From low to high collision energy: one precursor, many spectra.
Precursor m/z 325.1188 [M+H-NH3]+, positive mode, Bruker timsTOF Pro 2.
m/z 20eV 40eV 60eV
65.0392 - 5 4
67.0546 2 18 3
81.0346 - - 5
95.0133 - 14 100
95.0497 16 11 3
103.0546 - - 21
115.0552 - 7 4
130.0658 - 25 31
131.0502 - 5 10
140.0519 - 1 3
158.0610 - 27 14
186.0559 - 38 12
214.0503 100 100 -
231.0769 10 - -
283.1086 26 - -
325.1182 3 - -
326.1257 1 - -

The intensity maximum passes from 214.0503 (C12H8NO3+) at low energy to 95.0133 (C5H3O2+) at high energy.
Fragments	283.1086 C16H15N2O3+; 231.0769 C12H11N2O3+; 214.0503 C12H8NO3+; 186.0559 C11H8NO2+; 158.0610 C10H8NO+; 95.0497 C6H7O+; 95.0133 C5H3O2+; 67.0546 C5H7+
Formula	C18H19N3O4
Smiles	NC(=O)CC(NC(=O)c1cccc(NC(=O)c2ccco2)c1)C1CC1
Name	N-{3-[(2-carbamoyl-1-cyclopropylethyl)carbamoyl]phenyl}furan-2-carboxamide
